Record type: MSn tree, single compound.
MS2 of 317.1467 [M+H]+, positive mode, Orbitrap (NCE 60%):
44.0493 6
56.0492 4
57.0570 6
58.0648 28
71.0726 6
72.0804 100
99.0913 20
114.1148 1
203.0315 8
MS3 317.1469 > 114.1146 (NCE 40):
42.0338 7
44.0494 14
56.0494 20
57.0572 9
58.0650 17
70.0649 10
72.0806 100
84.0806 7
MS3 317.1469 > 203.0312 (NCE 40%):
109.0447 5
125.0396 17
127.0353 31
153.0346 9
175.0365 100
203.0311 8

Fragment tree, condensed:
C15H20F3N2O2+ -(C9H6F3O2)-> C6H14N2+
C15H20F3N2O2+ -(C6H14N2)-> C9H6F3O2+
Which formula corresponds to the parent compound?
C15H19F3N2O2
Which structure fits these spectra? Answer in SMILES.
CCN1CCN(Cc2ccc(C(=O)O)cc2C(F)(F)F)CC1
